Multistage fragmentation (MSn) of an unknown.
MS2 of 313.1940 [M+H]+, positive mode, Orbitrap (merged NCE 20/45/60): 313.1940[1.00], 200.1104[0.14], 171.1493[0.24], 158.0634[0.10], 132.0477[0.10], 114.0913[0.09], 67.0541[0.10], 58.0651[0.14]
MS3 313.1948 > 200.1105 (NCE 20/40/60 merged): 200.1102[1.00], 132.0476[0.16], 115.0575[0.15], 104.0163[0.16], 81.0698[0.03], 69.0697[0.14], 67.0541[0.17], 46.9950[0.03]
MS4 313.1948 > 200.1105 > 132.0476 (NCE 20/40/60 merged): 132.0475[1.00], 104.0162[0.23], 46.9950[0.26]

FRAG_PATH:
C16H29N2O2S+ -(C6H11NO)-> C10H18NOS+ -(C5H8)-> C5H10NOS+
What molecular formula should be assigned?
C16H28N2O2S
Structure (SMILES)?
O=C(CSC1CCCC1)N1CCCN(C2CCOC2)CC1
